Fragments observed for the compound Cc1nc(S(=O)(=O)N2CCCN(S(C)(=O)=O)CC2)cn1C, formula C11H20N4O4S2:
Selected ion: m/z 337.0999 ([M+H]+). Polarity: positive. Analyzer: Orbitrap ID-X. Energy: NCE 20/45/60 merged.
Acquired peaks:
LARGE, over 30%: [177.0329, 337.1000 [C11H21N4O4S2+]]
MEDIUM, 5 to 30%: [42.0338 [C2H4N+], 44.0494 [C2H6N+], 95.0602 [C5H7N2+], 98.0837 [C5H10N2+], 99.0915 [C5H11N2+], 177.0693 [C6H13N2O2S+]]
SMALL, up to 5%: [54.0337 [C3H4N+], 56.0493 [C3H6N+], 70.0649 [C4H8N+], 97.0758 [C5H9N2+], 122.0269 [C3H8NO2S+], 163.0535 [C5H11N2O2S+]]
